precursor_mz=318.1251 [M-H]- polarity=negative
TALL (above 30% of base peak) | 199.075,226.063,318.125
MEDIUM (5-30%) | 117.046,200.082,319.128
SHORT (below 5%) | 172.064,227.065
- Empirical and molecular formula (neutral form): C19H17N3O2
- Canonical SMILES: Cc1cc(=O)[nH]c(-c2ccc(NC(=O)Cc3ccccc3)cc2)n1
- Instrument: Bruker timsTOF Pro 2
- Energy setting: 20/40/60 eV combined
- Collision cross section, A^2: 186.0
